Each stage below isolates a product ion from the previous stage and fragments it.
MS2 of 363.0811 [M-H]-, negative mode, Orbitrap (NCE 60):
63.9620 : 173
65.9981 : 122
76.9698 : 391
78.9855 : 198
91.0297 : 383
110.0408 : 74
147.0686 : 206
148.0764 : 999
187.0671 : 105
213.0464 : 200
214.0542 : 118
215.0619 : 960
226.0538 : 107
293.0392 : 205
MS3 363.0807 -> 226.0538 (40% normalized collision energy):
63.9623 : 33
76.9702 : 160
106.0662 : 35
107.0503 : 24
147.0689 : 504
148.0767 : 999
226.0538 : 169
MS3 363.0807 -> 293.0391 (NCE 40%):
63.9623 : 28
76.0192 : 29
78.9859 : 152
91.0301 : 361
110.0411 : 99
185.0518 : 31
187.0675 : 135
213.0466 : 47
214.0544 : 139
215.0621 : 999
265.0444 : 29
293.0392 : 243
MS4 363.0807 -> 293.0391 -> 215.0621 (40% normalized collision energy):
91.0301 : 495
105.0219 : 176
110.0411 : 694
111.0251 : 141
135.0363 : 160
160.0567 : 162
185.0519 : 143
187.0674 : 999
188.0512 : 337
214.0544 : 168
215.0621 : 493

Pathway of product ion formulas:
C17H16FN2O4S- -(C7H4FNO)-> C10H12NO3S-
C17H16FN2O4S- -(CH7FO2)-> C16H9N2O2S-
So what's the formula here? C17H17FN2O4S
Assign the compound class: Benzoxazinones
What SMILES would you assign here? CC1(C)Oc2cc(NS(C)(=O)=O)ccc2N(c2ccc(F)cc2)C1=O
